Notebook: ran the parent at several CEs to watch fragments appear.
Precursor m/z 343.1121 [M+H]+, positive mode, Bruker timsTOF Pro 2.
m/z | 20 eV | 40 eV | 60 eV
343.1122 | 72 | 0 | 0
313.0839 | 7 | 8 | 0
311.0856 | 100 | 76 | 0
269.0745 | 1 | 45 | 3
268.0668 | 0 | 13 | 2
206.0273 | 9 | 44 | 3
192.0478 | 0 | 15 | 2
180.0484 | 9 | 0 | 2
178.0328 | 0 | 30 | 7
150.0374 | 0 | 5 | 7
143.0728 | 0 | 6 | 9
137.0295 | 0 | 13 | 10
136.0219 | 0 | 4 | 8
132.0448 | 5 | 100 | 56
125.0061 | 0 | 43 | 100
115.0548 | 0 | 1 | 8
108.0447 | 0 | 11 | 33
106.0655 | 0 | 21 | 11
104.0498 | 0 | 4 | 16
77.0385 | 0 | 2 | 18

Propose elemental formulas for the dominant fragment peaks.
311.0856 C17H15N2O2S+, 269.0745 C15H13N2OS+, 268.0668 C15H12N2OS+, 206.0273 C10H8NO2S+, 178.0328 C9H8NOS+, 137.0295 C7H7NS+, 132.0448 C8H6NO+, 106.0655 C7H8N+
Formula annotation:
C18H18N2O3S
What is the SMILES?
COCc1ccccc1NC(=O)c1sc(-c2ccc(C)o2)nc1C
Annotated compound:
N-[2-(methoxymethyl)phenyl]-4-methyl-2-(5-methylfuran-2-yl)-1,3-thiazole-5-carboxamide
